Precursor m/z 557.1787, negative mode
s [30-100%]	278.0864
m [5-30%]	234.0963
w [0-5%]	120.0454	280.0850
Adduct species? [2M-H]-. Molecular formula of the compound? C14H17NO3S. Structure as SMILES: CC1(CNC(=O)c2cccc(C(=O)O)c2)CCCS1. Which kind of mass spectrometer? Bruker timsTOF Pro 2. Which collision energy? stepped 20/40/60 eV. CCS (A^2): 236.0.
